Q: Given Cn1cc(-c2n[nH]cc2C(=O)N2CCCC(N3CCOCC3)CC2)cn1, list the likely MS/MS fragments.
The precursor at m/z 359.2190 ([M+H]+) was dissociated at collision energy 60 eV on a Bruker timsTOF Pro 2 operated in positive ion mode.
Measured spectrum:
abundant, over 30%: 98.0970 [C6H12N+],148.0510 [C7H6N3O+],175.0619 [C8H7N4O+]
less abundant, 5 to 30%: 119.0605 [C7H7N2+],120.0560 [C6H6N3+],132.0561 [C7H6N3+],134.0353 [C6H4N3O+],160.0388
low abundance, up to 5%: 108.0562 [C5H6N3+],121.0403 [C6H5N2O+]
